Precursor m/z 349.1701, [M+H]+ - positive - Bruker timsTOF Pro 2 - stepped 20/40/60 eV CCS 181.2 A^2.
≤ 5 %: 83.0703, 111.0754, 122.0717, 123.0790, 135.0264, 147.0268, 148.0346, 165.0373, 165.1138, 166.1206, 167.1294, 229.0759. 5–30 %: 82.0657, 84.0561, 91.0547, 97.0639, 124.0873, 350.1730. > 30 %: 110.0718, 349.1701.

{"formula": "C17H24N4O2S", "name": "4-(4-methyl-4H-1,2,4-triazol-3-yl)-1-[2-(propan-2-yl)benzenesulfonyl]piperidine", "smiles": "CC(C)c1ccccc1S(=O)(=O)N1CCC(c2nncn2C)CC1"}
